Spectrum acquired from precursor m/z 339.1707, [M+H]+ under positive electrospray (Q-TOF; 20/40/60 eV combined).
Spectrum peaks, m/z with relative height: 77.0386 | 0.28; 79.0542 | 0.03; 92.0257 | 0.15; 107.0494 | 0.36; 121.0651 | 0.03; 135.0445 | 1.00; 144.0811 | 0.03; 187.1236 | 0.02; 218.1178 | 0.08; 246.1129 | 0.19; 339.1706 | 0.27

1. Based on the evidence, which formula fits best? C20H22N2O3
2. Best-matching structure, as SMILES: COc1cccc(C(=O)N2CCC(C(=O)Nc3ccccc3)CC2)c1
